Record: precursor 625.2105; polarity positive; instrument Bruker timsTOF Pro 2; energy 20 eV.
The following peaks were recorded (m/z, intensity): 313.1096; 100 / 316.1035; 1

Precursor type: [2M+H]+
Formula: C16H13FN4O2
Report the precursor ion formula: C32H27F2N8O4+
Which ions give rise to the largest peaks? 313.1096 C16H14FN4O2+
